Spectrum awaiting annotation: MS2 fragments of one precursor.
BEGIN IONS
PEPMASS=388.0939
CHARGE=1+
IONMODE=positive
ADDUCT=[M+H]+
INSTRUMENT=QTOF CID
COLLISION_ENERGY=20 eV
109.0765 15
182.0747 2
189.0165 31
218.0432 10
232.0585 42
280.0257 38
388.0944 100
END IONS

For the [M+H]+ case the neutral comes to 388.0939 - 1.0073 = 387.0866 Da.
Mass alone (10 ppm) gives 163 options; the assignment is C16H16F3N3O3S, error +0.5 ppm, RDBE 9.
Observed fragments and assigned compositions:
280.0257 C10H9F3NO3S+, loss of C6H8N2
232.0585 C10H9F3NO2+, loss of C6H8N2OS
109.0765 C6H9N2+, loss of C10H8F3NO3S
Suggested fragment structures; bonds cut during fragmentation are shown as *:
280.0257 *N(CCS(*)=O)C(=O)c1ccc(OC(F)F)c(F)c1
232.0585 *CCN(*)C(=O)c1ccc(OC(F)F)c(F)c1
109.0765 *CC(*)c1cnn(C)c1
Taken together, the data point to Cn1cc(C2CS(=O)CCN2C(=O)c2ccc(OC(F)F)c(F)c2)cn1 (C16H16F3N3O3S).
